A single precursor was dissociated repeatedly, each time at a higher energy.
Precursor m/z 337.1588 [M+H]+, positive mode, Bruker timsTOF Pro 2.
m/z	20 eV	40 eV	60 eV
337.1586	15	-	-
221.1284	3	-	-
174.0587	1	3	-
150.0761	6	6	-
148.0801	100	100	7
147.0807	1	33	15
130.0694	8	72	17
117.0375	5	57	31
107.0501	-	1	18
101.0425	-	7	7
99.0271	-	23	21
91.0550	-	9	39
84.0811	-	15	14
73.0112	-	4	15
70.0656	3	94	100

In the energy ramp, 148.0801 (C6H14NOS+) starts as the base peak and 70.0656 (C4H8N+) ends as it.
1. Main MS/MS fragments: 148.0801 C6H14NOS+, 147.0807 C10H11O+, 130.0694 C6H12NS+, 117.0375 C5H9OS+, 107.0501 C7H7O+, 99.0271 C5H7S+, 91.0550 C7H7+, 84.0811 C5H10N+
2. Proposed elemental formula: C17H24N2O3S
3. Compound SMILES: CN(C(=O)NCC1CCOc2ccccc21)C1CCS(=O)CC1
4. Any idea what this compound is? 1-[(3,4-dihydro-2H-1-benzopyran-4-yl)methyl]-3-methyl-3-(1-oxo-1lambda4-thian-4-yl)urea
